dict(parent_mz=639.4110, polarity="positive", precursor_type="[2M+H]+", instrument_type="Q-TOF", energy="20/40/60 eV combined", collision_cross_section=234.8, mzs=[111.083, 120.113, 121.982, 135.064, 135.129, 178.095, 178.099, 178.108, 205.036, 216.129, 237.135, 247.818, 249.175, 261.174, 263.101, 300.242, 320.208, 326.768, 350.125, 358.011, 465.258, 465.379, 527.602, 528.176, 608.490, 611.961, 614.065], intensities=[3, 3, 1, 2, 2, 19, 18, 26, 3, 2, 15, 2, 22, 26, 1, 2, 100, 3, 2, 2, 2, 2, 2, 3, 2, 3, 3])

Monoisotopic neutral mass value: 319.2008. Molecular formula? C16H25N5O2. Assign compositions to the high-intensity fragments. 320.208 C16H26N5O2+; 178.099 C9H12N3O+. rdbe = 7. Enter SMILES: C1C(C(=O)N2CCCCC2c2n[nH]c(C(C)C)n2)CN1C(C)=O.
